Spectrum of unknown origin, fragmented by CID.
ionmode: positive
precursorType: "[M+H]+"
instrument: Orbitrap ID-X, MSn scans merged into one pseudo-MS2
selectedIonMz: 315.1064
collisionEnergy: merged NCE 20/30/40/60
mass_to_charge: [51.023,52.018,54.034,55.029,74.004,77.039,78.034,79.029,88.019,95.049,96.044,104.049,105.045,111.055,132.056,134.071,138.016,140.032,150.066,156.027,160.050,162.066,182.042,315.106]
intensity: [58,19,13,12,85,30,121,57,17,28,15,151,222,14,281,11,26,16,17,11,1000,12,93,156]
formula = C13H13F3N4O2
smiles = Nc1ccn2ncc(C(=O)N3CCOC(C(F)(F)F)C3)c2c1
